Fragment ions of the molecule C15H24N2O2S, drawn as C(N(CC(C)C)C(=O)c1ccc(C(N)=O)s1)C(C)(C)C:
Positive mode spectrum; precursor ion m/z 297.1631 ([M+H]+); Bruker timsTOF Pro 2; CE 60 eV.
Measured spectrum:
82.9955/0.13 <C4H3S+>
85.0112/0.12 <C4H5S+>
110.9903/1.00 <C5H3OS+>
128.0174/0.03 <C5H6NOS+>
153.9962/0.23 <C6H4NO2S+>
